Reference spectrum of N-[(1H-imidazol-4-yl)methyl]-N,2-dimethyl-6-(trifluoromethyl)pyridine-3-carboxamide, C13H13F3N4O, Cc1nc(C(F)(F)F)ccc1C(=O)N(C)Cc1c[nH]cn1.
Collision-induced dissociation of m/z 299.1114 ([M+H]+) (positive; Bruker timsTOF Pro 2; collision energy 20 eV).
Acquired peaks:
strong (>30%): 81.0449 [C4H5N2+] 219.0748 [C9H10F3N2O+] 299.1121 [C13H14F3N4O+]
medium (5-30%): 188.0321 [C8H5F3NO+]
CCS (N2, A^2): 172.1
